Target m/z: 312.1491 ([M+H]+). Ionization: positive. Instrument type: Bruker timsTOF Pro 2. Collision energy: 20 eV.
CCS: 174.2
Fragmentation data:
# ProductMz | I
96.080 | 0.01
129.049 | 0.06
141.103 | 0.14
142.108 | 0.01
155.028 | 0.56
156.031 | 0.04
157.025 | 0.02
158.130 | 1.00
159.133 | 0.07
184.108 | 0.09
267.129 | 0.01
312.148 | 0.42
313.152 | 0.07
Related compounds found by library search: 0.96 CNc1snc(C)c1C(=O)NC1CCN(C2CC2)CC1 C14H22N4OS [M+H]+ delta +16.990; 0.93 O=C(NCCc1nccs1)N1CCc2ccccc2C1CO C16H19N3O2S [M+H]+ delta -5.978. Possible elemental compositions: C13H21N5O2S (+0.7 ppm), C12H25NO6S (+5.0 ppm), C13H18FN5O3 (+7.9 ppm), C13H26FNO2S2 (+9.4 ppm); 27 CHNOPSFCl formulas within 10 ppm. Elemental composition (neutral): C13H21N5O2S. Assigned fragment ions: 184.108 C8H14N3O2+; 158.130 C7H16N3O+; 155.028 C6H7N2OS+; 141.103 C7H13N2O+; 129.049 C5H9N2S+. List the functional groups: amide; tertiary amine; piperidine. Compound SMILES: C1CC(NC(=O)c2c(C)nsc2NC)CCN1CC(N)=O. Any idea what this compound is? N-[1-(carbamoylmethyl)piperidin-4-yl]-3-methyl-5-(methylamino)-1,2-thiazole-4-carboxamide.
